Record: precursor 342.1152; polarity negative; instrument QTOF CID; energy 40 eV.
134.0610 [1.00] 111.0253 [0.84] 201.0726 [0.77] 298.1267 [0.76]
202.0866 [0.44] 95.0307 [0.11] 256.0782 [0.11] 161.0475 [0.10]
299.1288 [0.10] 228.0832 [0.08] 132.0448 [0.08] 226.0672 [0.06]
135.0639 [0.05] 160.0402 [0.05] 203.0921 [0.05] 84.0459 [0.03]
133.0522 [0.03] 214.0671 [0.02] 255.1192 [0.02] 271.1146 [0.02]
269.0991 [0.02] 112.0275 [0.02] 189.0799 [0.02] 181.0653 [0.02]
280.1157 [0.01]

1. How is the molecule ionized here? [M-H]-
2. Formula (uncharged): C19H18FNO4
3. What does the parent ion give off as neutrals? CO2 (carbon dioxide) to 298.1267
4. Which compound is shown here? 1-({[4-(4-fluorophenoxy)-3-methylphenyl]methyl}carbamoyl)cyclopropane-1-carboxylic acid
5. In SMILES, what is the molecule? c1(Oc2ccc(CNC(=O)C3(C(=O)O)CC3)cc2C)ccc(F)cc1
